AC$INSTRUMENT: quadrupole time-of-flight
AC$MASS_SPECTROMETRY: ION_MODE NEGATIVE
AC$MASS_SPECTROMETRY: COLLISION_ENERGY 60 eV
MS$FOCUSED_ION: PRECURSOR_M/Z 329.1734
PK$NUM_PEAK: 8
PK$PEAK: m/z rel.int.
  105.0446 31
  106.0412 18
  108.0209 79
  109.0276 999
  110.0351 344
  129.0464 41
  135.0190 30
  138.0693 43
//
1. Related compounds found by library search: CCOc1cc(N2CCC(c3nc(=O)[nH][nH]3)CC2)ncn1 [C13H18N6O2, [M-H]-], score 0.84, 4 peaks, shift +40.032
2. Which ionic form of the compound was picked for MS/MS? [M-H]-
3. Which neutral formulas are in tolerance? C16H22N6O2 (+0.8 ppm), C21H24F2O (+3.5 ppm), C13H28F2N2O3S (+5.5 ppm), C18H28F2OS (-6.7 ppm), C9H27N6O5P (+7.9 ppm); 34 CHNOPSFCl formulas within 10 ppm
4. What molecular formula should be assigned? C16H22N6O2
5. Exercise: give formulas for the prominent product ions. 110.0351 C4H4N3O-; 108.0209 C4H2N3O-; 105.0446 C6H5N2-
6. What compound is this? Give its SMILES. CCOc1cc(NC2CC(=O)N(C)C2c2cnn(C)c2C)ncn1
7. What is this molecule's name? (4R,5S)-5-(1,5-dimethyl-1H-pyrazol-4-yl)-4-[(6-ethoxypyrimidin-4-yl)amino]-1-methylpyrrolidin-2-one
